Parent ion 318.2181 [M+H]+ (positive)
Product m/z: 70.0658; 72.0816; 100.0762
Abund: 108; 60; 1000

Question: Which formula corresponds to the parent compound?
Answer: C18H27N3O2
Question: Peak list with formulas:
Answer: 100.0762 C5H10NO+, 72.0816 C4H10N+, 70.0658 C4H8N+
Question: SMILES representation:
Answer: O=C(CN1CCOCC1)N1CCN(CCc2ccccc2)CC1
Question: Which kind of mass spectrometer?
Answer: Bruker timsTOF Pro 2
Question: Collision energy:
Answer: 60 eV
Question: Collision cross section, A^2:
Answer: 186.0
